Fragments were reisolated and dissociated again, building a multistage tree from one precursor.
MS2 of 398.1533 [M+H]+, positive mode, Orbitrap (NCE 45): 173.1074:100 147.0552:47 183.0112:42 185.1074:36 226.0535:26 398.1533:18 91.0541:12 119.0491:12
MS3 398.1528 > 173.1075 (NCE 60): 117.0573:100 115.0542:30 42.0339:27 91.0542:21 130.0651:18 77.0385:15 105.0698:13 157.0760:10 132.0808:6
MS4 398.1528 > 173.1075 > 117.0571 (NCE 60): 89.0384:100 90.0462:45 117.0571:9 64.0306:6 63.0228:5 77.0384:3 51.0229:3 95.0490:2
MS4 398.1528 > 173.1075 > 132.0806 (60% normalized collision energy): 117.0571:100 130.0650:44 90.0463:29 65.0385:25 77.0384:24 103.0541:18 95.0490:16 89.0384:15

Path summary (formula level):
C21H24N3O3S+ -(C10H11NO3S)-> C11H13N2+ -(C2H3N)-> C9H10N+
What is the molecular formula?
C21H23N3O3S
Molecular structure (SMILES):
CC(=O)c1ccc(S(=O)(=O)NCCn2nc(C)c(-c3ccccc3)c2C)cc1
